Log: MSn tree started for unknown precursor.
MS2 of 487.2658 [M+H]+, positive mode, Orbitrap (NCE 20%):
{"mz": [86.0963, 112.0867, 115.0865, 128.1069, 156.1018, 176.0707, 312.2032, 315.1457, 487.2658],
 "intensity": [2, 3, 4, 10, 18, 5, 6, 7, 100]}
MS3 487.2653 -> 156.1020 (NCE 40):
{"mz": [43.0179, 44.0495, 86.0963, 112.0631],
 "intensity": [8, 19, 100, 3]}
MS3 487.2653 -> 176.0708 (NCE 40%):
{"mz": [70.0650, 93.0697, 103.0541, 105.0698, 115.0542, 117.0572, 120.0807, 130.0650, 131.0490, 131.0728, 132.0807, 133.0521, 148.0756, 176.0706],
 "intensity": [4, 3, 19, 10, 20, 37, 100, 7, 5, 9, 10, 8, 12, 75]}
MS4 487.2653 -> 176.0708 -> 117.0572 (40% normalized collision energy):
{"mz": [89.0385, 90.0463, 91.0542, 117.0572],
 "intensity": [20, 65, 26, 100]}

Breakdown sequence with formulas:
C24H35N6O5+ -(C16H21N5O3)-> C8H14NO2+
C24H35N6O5+ -(C14H25N5O3)-> C10H10NO2+ -(C2H3O2)-> C8H7N+
Q: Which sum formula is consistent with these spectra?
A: C24H34N6O5
Q: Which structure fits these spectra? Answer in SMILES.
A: O=C(NC(CCCN=C(N)N)C(=O)Nc1ccc2c(C)cc(=O)oc2c1)C(CC(C)C)NC(C)=O
Q: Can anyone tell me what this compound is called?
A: Ac-Leu-Arg-AMC
